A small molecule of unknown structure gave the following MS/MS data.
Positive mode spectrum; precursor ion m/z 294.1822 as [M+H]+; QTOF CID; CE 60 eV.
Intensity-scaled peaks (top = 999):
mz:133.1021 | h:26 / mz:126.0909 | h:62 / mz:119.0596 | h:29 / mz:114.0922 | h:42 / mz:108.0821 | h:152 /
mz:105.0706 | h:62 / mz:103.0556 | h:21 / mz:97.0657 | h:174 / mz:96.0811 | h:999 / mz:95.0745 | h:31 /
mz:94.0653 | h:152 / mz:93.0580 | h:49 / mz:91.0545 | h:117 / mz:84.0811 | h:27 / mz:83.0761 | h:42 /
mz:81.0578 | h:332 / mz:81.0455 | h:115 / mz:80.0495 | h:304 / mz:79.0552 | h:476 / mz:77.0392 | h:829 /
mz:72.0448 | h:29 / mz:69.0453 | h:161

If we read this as [M+H]+, the neutral should be 294.1822 - 1.0073 = 293.1749 Da.
Formula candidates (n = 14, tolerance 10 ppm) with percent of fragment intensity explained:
C15H23N3O3 +3.3 ppm, 99%
C13H20FN7 -5.1 ppm, 95%
C8H20FN9O2 +8.6 ppm, 75%
In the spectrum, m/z 97.0657 is attributed to C6H9O+ from C15H23N3O3, which C13H20FN7 cannot reproduce.
Preferred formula C15H23N3O3 -- +3.3 ppm, RDBE 6, strongest fragment support.
Main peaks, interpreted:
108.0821 C7H10N+, loss of C8H14N2O3
97.0657 C6H9O+, loss of C9H15N3O2
96.0811 C6H10N+, loss of C9H14N2O3
94.0653 C6H8N+, loss of C9H16N2O3
81.0578 C5H7N+, loss of C10H17N2O3
80.0495 C5H6N+, loss of C10H18N2O3
79.0552 C6H7+, loss of C9H17N3O3
77.0392 C6H5+, loss of C9H19N3O3
69.0453 C3H5N2+, loss of C12H19NO3
What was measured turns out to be O=C(COCC1CC1)NC1CC(Cn2ccnc2)CC1O, i.e. C15H23N3O3.
